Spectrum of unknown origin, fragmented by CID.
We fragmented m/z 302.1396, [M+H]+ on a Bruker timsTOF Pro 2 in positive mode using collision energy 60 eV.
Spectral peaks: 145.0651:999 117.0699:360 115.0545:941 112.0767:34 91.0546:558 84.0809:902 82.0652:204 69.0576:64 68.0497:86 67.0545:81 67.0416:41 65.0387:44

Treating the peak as [M+H]+ leaves a neutral of 302.1396 - 1.0073 = 301.1323 Da.
Mass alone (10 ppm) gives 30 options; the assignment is C17H19NO4, error +3.0 ppm, RDBE 9.
Fragment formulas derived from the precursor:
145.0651 C10H9O+, loss of C7H11NO3
117.0699 C9H9+, loss of C8H11NO4
115.0545 C9H7+, loss of C8H13NO4
91.0546 C7H7+, loss of C10H13NO4
84.0809 C5H10N+, loss of C12H10O4
82.0652 C5H8N+, loss of C12H12O4
68.0497 C4H6N+, loss of C13H14O4
We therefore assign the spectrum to Cc1ccc2c(CC(=O)N3CCC(C)(C(=O)O)C3)coc2c1, a compound of formula C17H19NO4.
